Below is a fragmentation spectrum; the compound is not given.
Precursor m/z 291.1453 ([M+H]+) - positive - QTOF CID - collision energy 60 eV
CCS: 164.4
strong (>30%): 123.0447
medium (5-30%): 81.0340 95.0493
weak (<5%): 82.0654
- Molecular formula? C14H18N4O3
- Deduced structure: Cc1cc(C(=O)N2CCC(O)(Cn3ccnn3)C2)c(C)o1
